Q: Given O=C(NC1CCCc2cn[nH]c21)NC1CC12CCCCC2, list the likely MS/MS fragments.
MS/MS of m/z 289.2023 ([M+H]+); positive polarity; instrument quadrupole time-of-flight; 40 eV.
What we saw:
121.077 (100, C7H9N2+), 126.128 (16, C8H16N+), 109.102 (11, C8H13+), 94.066 (8, C6H8N+), 109.077 (8, C6H9N2+), 142.123 (5), 152.082 (4, C7H10N3O+), 67.055 (4, C5H7+), 81.044 (3, C4H5N2+), 83.086 (2, C6H11+)
CCS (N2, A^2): 172.3
